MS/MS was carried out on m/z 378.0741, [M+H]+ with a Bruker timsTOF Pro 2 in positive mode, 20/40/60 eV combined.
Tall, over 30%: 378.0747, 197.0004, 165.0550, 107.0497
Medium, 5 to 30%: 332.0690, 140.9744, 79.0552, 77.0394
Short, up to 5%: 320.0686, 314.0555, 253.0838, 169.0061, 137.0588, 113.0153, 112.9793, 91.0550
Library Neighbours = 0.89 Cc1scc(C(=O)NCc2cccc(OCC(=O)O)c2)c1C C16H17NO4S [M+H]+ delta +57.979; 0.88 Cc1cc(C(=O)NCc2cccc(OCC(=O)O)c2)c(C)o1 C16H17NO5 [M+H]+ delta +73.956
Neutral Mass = 377.0666
Candidate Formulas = C18H16ClNO6 (+0.6 ppm), C12H8F5N7O2 (+2.3 ppm), C14H18Cl2FN5S (+6.4 ppm), C9H18ClF5N3O3P (-7.0 ppm), C20H12FN3O2S (+9.0 ppm); 152 CHNOPSFCl formulas within 10 ppm
Formula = C18H16ClNO6
Precursor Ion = C18H17ClNO6+
Fragments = 197.0004 C9H6ClO3+; 165.0550 C9H9O3+; 107.0497 C7H7O+
Groups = carboxylic acid; amide; benzene ring; aryl chloride
Smiles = O=C(O)COc1cccc(CNC(=O)c2cc(Cl)c3c(c2)OCCO3)c1
